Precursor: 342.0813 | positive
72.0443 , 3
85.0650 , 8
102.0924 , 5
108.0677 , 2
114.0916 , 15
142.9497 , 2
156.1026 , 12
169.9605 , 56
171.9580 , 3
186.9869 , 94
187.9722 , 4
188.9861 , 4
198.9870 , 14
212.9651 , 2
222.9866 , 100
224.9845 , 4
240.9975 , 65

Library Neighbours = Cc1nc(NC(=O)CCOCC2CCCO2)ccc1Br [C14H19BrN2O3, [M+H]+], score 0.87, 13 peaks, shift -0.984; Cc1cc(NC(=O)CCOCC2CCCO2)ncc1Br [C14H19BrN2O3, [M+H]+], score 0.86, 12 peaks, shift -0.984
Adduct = [M+H]+
Formula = C14H20BrN3O2
Fragments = 240.9975 C9H10BrN2O+, 222.9866 C9H8BrN2+, 186.9869 C6H8BrN2+, 169.9605 C6H5BrN+, 114.0916 C6H12NO+
Smiles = C(C)(C)(C)C(=O)NCCC(=O)Nc1ccc(Br)c(C)n1
Instrument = Bruker timsTOF Pro 2
Collision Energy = 40 eV
Ccs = 172.6
